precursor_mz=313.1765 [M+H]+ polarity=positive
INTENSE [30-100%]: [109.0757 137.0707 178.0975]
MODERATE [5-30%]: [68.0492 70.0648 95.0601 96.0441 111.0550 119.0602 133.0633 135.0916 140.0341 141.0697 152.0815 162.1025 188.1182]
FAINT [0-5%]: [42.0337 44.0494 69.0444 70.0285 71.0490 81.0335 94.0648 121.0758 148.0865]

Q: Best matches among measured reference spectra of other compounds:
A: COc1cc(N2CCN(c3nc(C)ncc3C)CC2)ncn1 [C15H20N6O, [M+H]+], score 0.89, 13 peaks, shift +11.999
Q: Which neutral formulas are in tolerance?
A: C21H22F2 (+0.9 ppm), C14H30FO2PS (+1.3 ppm), C12H25FN2O6 (-1.4 ppm), C16H20N6O (-2.0 ppm), C10H25ClN6O3 (+5.0 ppm); 16 CHNOPSFCl formulas within 5 ppm
Q: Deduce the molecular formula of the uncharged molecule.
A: C16H20N6O
Q: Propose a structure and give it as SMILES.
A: COc1cc(N2CCN(c3ccnc(C4CC4)n3)CC2)ncn1
Q: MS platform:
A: Orbitrap ID-X
Q: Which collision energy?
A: 60% (normalized)
